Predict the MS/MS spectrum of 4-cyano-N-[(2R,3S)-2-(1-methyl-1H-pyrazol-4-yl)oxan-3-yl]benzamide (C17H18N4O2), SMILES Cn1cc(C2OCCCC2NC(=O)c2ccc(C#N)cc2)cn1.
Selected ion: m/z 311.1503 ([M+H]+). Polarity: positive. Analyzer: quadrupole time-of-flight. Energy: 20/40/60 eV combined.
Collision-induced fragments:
# m/z,intensidade,atribuição
83.0602,4,C4H7N2+
95.0609,38,C5H7N2+
102.0343,23,C7H4N+
109.0768,7,C6H9N2+
130.0295,22,C8H4NO+
137.0718,10,C7H9N2O+
165.1030,100,C9H13N2O+
229.0982,8,C13H13N2O2+
CCS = 182.0
